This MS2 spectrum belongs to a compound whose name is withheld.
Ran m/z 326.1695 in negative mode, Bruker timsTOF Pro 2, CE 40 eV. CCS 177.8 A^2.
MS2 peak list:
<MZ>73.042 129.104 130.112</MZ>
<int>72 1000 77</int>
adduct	[M-H]-
formula	C16H23F2N3O2
smiles	CCC(NC(=O)NCC(=O)NC(C)(C)C)c1cc(F)ccc1F
